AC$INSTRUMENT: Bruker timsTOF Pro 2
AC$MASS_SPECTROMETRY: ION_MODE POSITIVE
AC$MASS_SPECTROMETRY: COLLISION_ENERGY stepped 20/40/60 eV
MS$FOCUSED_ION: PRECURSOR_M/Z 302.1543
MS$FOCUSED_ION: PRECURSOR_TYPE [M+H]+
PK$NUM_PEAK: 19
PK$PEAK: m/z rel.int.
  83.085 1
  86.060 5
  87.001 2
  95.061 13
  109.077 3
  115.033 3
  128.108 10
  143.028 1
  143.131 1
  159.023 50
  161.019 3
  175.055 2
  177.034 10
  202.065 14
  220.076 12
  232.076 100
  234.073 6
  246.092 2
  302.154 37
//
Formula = C13H23N3O3S
Smiles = CCn1cnc(S(=O)(=O)N2CCOC(C(C)(C)C)C2)c1
